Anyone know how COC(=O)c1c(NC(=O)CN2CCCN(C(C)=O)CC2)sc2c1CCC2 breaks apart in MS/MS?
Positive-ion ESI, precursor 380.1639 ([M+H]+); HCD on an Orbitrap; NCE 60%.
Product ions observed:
abundant (> 30 %) at m/z 112.075 [C6H10NO+].
less abundant (5–30 %) at m/z 58.065 [C3H8N+], 70.065 [C4H8N+], 100.075 [C5H10NO+], 113.107 [C6H13N2+], 155.117 [C8H15N2O+].
low abundance (≤ 5 %) at m/z 56.049 [C3H6N+], 178.032 [C9H8NOS+].
